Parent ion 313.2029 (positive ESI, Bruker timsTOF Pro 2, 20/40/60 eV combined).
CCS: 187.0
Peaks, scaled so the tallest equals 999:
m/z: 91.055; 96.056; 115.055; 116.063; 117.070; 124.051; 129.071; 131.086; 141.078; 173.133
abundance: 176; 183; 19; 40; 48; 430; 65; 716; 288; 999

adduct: [M+H]+
candidate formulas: C18H24N4O (+2.0 ppm), C14H29FO6 (+2.6 ppm), C11H21FN10 (+6.9 ppm); 20 CHNOPSFCl formulas within 10 ppm
formula: C18H24N4O
fragments: 173.133 C13H17+, 141.078 C5H9N4O+, 131.086 C10H11+, 129.071 C10H9+, 124.051 C5H6N3O+, 117.070 C9H9+, 96.056 C4H6N3+, 91.055 C7H7+
diagnostic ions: 91.055 = benzyl/tropylium
smiles: CC(C)c1ccc2c(c1)C(NC(=O)CCc1nnc[nH]1)CCC2
